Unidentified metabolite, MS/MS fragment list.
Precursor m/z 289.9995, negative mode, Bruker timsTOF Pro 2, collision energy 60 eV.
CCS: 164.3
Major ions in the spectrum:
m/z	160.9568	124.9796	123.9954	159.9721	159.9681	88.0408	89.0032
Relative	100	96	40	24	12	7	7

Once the [M-H]- adduct is accounted for, M = 289.9995 + 1.0073 = 291.0068 Da.
Mass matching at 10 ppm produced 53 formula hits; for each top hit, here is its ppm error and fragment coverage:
C11H11Cl2NO4 +0.9 ppm, 100%
C10H11ClNO5P +1.5 ppm, 100%
C8H10N3O5PS -3.8 ppm, 100%
C9H10ClN3O4S -4.4 ppm, 100%
Coverage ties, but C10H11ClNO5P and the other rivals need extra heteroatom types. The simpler C11H11Cl2NO4 is right (+0.9 ppm; RDBE 6).
Fragments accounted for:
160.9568 C6H3Cl2O-, loss of C5H7NO3
124.9796 C6H2ClO-, loss of C5H8ClNO3
89.0032 C6HO-, loss of C5H9Cl2NO3
88.0408 C3H6NO2-, loss of C8H4Cl2O2
Which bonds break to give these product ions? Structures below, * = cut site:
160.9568 *Oc1ccc(Cl)cc1Cl
88.0408 *NCCC(=O)O
Taken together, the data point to 3-[2-(2,4-dichlorophenoxy)acetamido]propanoic acid (C11H11Cl2NO4; OC(=O)CCNC(=O)COc1ccc(Cl)cc1Cl).
